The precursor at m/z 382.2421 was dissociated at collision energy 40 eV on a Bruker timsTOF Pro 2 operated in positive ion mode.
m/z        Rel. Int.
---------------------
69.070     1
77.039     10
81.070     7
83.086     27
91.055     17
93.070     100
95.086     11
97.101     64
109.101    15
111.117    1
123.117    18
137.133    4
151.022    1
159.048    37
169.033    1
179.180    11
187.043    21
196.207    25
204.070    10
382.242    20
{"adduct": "[M+H]+", "formula": "C21H35NO3S", "smiles": "O=C(NCC1(C2CCCCC2)CCCCC1)C1CC12CCS(=O)(=O)CC2", "name": "N-({[1,1'-bi(cyclohexane)]-1-yl}methyl)-6,6-dioxo-6lambda6-thiaspiro[2.5]octane-1-carboxamide"}
